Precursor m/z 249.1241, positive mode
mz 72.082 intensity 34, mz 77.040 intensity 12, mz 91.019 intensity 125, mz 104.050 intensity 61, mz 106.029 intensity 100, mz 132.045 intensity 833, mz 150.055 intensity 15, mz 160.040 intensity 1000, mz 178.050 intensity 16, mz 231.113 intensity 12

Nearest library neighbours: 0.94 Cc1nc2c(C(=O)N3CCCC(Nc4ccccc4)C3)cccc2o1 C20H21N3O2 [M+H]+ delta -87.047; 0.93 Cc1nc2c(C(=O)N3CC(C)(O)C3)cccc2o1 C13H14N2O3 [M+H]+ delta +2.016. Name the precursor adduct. [M+H]+. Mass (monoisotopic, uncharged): 248.1161. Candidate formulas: C13H16N2O3 (+2.9 ppm), C11H18F2N2S (+3.8 ppm), C8H17ClN6O (+6.4 ppm), C11H13FN6 (-7.0 ppm); 10 CHNOPSFCl formulas within 10 ppm. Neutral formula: C13H16N2O3. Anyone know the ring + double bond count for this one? 7. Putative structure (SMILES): Cc1nc2c(C(=O)N(C)C(C)CO)cccc2o1. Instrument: Bruker timsTOF Pro 2. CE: 40 eV.
